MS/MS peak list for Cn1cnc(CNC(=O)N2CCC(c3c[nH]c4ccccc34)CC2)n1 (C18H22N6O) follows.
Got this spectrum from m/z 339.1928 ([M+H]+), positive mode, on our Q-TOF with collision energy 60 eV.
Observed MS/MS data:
69.0455|5 C3H5N2+;96.0561|37 C4H6N3+;115.0548|7 C9H7+;117.0580|7 C8H7N+;127.0549|6 C10H7+;129.0703|10 C10H9+;130.0659|61 C9H8N+;142.0653|7 C10H8N+;143.0735|100 C10H9N+;154.0657|31 C11H8N+;156.0815|21 C11H10N+;167.0736|15 C12H9N+;168.0811|12 C12H10N+;169.0887|5 C12H11N+;182.0973|7 C13H12N+;199.0875|7 C12H11N2O+
